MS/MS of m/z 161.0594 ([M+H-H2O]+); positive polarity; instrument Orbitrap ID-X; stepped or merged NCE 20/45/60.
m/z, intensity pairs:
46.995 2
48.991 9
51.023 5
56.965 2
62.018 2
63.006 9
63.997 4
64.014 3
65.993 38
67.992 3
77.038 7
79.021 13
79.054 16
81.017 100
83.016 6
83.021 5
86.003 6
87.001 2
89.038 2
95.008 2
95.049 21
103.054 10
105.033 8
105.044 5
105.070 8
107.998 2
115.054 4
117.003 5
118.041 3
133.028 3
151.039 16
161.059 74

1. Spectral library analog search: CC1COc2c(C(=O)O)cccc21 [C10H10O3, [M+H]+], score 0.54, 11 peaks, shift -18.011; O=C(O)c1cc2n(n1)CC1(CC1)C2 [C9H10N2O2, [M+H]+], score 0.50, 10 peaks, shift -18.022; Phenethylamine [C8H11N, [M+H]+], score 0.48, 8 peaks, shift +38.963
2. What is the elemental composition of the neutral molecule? C10H10O3
3. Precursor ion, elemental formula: C10H9O2+
4. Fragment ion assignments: 133.028 C8H5O2+, 115.054 C9H7+, 105.070 C8H9+, 105.033 C7H5O+, 103.054 C8H7+, 95.049 C6H7O+, 79.054 C6H7+, 77.038 C6H5+
5. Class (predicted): Organoheterocyclic compounds / Coumarans
6. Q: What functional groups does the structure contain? carboxylic acid, benzene ring
7. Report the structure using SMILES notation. c12c(cccc1C(=O)O)CC(C)O2
